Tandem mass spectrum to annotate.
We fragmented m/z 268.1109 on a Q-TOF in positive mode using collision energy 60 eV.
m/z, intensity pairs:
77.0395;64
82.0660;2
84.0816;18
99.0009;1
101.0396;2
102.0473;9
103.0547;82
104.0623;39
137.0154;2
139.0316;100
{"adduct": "[M+H]+", "precursor_ion": "C14H19ClNO2+", "formula": "C14H18ClNO2", "groups": "amide; alcohol; benzene ring; piperidine; aryl chloride", "smiles": "C(C(=O)N1CCCC(O)C1)c1c(C)cccc1Cl", "name": "2-(2-chloro-6-methylphenyl)-1-[(3S)-3-hydroxypiperidin-1-yl]ethan-1-one"}
